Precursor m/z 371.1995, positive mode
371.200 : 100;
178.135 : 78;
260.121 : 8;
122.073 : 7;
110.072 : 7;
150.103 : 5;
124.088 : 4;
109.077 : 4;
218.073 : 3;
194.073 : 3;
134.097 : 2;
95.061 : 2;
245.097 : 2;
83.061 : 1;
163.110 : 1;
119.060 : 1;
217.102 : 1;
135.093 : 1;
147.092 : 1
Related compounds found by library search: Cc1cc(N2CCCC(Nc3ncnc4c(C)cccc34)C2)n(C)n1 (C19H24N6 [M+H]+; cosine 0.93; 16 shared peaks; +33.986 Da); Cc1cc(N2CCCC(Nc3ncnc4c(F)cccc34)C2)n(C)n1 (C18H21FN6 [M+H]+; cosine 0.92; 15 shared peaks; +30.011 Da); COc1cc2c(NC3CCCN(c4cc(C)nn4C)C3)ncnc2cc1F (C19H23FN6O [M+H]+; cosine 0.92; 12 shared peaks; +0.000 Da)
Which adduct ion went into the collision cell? [M+H]+
Which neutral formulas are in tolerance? C19H23FN6O (+1.3 ppm), C17H28FN4O2P (-3.2 ppm), C19H26N6S (-4.7 ppm), C18H27FN2O5 (+4.9 ppm); 59 CHNOPSFCl formulas within 10 ppm
Identify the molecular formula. C19H23FN6O
Fragment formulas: 260.121 C14H15FN3O+; 150.103 C8H12N3+
Annotated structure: N1(c2cc(C)nn2C)CCCC(Nc2ncnc3c(F)c(OC)ccc23)C1
Instrument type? Bruker timsTOF Pro 2
Energy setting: 20/40/60 eV combined
Collision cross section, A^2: 187.1
